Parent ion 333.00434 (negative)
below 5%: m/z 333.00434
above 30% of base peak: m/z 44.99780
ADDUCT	[M+HCOO]-
CANDIDATE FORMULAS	C8H6FN4O5P (+0.5 ppm), C8H14FO4PS2 (+2.2 ppm), C11H10Cl2N2O3 (-2.5 ppm); 29 CHNOPSFCl formulas within 5 ppm
FORMULA	C11H10Cl2N2O3
GROUPS	alcohol; benzene ring; pyrrolidine; aryl chloride
SMILES	OC1CN(c2nc3cc(Cl)cc(Cl)c3o2)CC1O
NAME	1-(5,7-dichloro-1,3-benzoxazol-2-yl)pyrrolidine-3,4-diol
INSTRUMENT	Orbitrap ID-X
COLLISION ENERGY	NCE 15/20/60 merged
